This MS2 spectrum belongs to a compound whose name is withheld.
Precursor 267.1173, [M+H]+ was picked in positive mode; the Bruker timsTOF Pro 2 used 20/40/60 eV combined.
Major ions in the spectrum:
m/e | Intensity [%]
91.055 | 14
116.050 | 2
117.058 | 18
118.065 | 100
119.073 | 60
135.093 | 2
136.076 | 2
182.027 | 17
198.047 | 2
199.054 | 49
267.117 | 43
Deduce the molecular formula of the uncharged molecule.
C13H18N2O2S
Annotated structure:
NS(=O)(=O)c1ccc2c(c1)N(CC1CCC1)CC2
Known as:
1-(cyclobutylmethyl)-2,3-dihydro-1H-indole-6-sulfonamide
